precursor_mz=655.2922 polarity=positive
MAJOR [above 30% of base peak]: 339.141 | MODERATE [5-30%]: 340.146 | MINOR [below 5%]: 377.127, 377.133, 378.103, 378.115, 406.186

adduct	[2M+Na]+
formula	C14H19F3N4O
fragments	339.141 C14H19F3N4NaO+
rdbe	6
instrument	Bruker timsTOF Pro 2
collision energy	40 eV
ccs	258.6
